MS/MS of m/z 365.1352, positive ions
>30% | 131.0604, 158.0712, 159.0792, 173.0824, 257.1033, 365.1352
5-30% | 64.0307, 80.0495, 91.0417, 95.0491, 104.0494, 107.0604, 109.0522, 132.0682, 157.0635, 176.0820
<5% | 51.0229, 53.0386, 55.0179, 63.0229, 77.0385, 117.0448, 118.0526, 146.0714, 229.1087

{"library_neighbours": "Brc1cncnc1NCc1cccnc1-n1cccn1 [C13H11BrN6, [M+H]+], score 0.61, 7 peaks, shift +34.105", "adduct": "[M+H]+", "neutral_mass": "364.1284", "candidate_formulas": "C10H26ClN4O6P (+0.2 ppm), C18H16N6O3 (-1.3 ppm), C20H19F3O3 (-1.9 ppm), C17H20N2O7 (+2.4 ppm), C14H24ClF3O5 (+4.1 ppm); 60 CHNOPSFCl formulas within 5 ppm", "formula": "C18H16N6O3", "smiles": "O=C(CCc1nc(-c2ccco2)no1)NCc1ccnc(-n2ccnc2)c1", "instrument": "Orbitrap ID-X, MSn scans merged into one pseudo-MS2", "collision_energy": "NCE 20/30/40/60 merged"}
